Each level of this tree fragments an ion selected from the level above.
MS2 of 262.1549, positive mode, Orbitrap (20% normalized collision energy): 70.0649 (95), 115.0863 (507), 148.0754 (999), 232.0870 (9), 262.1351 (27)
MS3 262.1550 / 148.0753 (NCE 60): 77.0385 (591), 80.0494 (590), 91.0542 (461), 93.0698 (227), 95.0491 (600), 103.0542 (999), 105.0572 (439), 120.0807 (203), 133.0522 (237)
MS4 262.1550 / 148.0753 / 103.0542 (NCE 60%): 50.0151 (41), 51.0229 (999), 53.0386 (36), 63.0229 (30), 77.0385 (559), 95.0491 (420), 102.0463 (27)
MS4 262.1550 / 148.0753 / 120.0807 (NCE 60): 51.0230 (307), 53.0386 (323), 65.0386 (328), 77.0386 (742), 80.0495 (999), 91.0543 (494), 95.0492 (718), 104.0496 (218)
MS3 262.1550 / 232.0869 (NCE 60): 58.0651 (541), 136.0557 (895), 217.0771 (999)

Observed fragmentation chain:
C14H20N3O2+, minus C5H10N2O gives C9H10NO+, minus CH3NO gives C8H7+
C14H20N3O2+, minus C5H10N2O gives C9H10NO+, minus CO gives C8H10N+
1. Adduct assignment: [M+H]+
2. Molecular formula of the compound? C14H19N3O2
3. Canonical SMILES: C1CCc2[nH]c(=O)ccc2C1NC(=O)C1CCCN1
